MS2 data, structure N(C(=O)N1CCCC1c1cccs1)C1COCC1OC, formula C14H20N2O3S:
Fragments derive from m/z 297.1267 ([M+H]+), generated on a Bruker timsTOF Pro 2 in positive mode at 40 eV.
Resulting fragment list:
strong (>30%): 137.0423
medium (5-30%): 70.0658 91.0549 97.0113 103.0548 135.0268
weak (<5%): 93.0704 109.0113 118.0867 180.0482
